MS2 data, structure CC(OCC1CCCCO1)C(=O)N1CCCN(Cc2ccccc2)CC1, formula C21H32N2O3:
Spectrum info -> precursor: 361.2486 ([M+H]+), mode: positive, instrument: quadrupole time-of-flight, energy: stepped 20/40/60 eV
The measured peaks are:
strong (>30%): 91.054 [C7H7+] 361.249 [C21H33N2O3+]
medium (5-30%): 81.070 [C6H9+] 99.082 [C6H11O+]
weak (<5%): 79.054 [C6H7+] 98.084 [C5H10N2+] 154.111 [C8H14N2O+] 189.139 [C12H17N2+] 191.155 [C12H19N2+] 217.171 [C14H21N2+] 228.159 [C12H22NO3+] 263.175 [C15H23N2O2+]
CCS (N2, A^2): 181.8
